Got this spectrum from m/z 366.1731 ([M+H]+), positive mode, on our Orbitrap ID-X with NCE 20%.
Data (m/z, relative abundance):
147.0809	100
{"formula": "C19H27NO4S", "smiles": "CCOC1CC2(CCN(S(=O)(=O)CCc3ccc4c(c3)CCO4)C2)C1"}
